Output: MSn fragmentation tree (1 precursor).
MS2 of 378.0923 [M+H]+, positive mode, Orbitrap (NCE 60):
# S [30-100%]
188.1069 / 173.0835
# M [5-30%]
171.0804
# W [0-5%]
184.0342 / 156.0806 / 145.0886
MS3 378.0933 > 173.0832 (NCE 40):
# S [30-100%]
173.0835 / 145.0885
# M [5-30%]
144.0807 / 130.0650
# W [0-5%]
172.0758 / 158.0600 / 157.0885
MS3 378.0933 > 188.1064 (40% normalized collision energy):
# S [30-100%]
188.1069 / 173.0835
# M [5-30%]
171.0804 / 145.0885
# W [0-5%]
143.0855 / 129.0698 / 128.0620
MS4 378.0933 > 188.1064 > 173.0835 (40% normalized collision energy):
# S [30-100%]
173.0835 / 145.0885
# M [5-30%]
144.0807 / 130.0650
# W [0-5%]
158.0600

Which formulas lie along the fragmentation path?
C19H21ClNO3S+ -(C7H7ClO2S)-> C12H14NO+ -(CH3)-> C11H11NO+
Q: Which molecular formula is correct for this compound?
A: C19H20ClNO3S
Q: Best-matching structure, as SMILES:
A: c1ccc(OC)c2c1C(C)=CC(C)(C)N2S(=O)(=O)c1ccc(Cl)cc1
